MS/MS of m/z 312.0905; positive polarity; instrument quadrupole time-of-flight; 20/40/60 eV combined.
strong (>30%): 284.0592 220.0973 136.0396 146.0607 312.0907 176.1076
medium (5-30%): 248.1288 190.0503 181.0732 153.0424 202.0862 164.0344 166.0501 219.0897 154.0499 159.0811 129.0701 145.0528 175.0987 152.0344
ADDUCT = [M+H-CH3OH]+
CANDIDATE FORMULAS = C15H21NO6S (+1.4 ppm), C12H22FNO7S (-1.9 ppm), C11H20F2N3O5P (-4.2 ppm), C13H15F6N3O (-7.3 ppm), C13H16ClF2N7 (-8.6 ppm); 70 CHNOPSFCl formulas within 10 ppm
FORMULA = C15H21NO6S
FRAGMENTS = 284.0592 C12H14NO5S+; 181.0732 C9H11NO3+; 166.0501 C8H8NO3+; 164.0344 C8H6NO3+; 154.0499 C7H8NO3+; 153.0424 C7H7NO3+; 146.0607 C9H8NO+; 136.0396 C7H6NO2+
RDBE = 6
SMILES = C1CCC1(CS(=O)(=O)Nc1ccc(C(=O)OCC)cc1O)OC
